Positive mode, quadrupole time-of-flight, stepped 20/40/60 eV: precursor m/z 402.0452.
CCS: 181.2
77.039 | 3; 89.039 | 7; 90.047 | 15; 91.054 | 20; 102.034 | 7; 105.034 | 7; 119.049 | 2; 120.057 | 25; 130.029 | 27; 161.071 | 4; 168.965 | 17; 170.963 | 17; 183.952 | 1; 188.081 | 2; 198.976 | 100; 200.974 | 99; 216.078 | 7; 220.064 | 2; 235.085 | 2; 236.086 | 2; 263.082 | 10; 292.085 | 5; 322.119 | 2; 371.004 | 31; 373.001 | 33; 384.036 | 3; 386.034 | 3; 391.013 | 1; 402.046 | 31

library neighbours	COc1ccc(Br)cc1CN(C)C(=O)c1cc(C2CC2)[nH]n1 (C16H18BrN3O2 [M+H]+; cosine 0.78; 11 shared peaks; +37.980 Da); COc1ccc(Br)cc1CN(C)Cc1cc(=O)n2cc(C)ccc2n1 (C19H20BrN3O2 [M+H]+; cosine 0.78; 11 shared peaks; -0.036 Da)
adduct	[M+H]+
formula	C18H16BrN3O3
fragments	371.004 C17H12BrN2O3+; 263.082 C16H11N2O2+; 216.078 C11H10N3O2+; 198.976 C8H8BrO+; 168.965 C7H6Br+; 130.029 C8H4NO+; 91.054 C7H7+; 90.047 C7H6+
neutral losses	CH5N (methylamine) to 371.004
smiles	CNC(=O)c1nn(Cc2cc(OC)ccc2Br)c(=O)c2ccccc12
